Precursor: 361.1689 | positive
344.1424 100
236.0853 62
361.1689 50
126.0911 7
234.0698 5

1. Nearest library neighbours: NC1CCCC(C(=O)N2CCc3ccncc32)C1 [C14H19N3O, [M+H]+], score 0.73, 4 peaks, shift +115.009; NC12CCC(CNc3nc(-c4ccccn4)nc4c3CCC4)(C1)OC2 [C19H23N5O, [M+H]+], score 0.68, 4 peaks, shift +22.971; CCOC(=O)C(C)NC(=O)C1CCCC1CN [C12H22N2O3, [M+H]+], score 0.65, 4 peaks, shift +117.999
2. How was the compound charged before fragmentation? [M+H]+
3. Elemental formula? C18H24N4O2S
4. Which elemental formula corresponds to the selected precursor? C18H25N4O2S+
5. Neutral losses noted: H3N (ammonia) to 344.1424
6. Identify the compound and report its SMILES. NC1CCCC(C(=O)Nc2ccc3nc(N4CCOCC4)sc3c2)C1
7. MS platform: Orbitrap ID-X
8. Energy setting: NCE 20
